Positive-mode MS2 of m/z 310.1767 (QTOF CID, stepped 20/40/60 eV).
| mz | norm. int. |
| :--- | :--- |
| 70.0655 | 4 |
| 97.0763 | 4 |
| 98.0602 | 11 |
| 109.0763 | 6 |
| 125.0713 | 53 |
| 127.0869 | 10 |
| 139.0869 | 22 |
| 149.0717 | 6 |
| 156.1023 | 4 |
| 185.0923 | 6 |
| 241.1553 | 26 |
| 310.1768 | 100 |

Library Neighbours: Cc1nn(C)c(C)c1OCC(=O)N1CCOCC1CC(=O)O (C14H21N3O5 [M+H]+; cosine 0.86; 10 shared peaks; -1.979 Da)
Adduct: [M+H]+
Formula: C15H23N3O4
Precursor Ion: C15H24N3O4+
Fragments: 139.0869 C7H11N2O+, 127.0869 C6H11N2O+, 125.0713 C6H9N2O+, 109.0763 C6H9N2+, 98.0602 C5H8NO+
Smiles: Cc1nn(C)c(C)c1OCC(=O)N(CC(C)C(=O)O)C1CC1
